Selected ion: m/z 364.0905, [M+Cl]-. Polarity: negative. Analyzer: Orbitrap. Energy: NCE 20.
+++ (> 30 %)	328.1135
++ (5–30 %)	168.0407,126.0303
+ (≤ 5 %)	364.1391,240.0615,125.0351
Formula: C13H19N3O7. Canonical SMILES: CC(C)C(=O)OCC1OC(n2ccc(NO)nc2=O)C(O)C1O.
